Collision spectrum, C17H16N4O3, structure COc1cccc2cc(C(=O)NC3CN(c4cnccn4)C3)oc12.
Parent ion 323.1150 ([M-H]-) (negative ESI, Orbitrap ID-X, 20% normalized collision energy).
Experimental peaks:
{"mz": [41.998, 132.021, 147.045, 175.062, 193.073, 216.066, 323.115], "intensity": [55, 5, 100, 14, 18, 3, 53], "ann": ["CNO-", "", "C9H7O2-", "C8H7N4O-", "", "C12H10NO3-", "C17H15N4O3-"]}
